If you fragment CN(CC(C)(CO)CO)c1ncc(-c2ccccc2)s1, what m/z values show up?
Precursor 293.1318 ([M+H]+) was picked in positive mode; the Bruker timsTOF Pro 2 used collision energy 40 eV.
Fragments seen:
275.121	192	C15H19N2OS+
203.065	999	C11H11N2S+
191.064	405	C10H11N2S+
190.057	147	C10H10N2S+
162.038	337	C9H8NS+
135.027	159
130.066	100
Ion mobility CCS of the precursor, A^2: 167.3
